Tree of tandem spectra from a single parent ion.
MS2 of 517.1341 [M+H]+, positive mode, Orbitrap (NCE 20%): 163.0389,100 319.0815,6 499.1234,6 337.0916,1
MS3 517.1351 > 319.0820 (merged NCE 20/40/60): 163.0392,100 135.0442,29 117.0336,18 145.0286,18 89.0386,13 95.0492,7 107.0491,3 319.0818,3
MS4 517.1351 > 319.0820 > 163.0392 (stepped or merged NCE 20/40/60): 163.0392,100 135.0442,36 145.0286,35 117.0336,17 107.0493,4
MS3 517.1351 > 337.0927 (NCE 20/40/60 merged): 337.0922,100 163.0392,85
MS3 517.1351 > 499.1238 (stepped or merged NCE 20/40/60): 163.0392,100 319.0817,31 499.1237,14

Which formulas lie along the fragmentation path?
C25H25O12+ -(C9H10O5)-> C16H15O7+ -(C7H8O4)-> C9H7O3+
C25H25O12+ -(C9H8O4)-> C16H17O8+
C25H25O12+ -(H2O)-> C25H23O11+
1. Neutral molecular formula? C25H24O12
2. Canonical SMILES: O=C(C=Cc1ccc(O)c(O)c1)OC1CC(O)(C(=O)O)CC(OC(=O)C=Cc2ccc(O)c(O)c2)C1O
3. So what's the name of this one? Dicaffeoylquinic acid
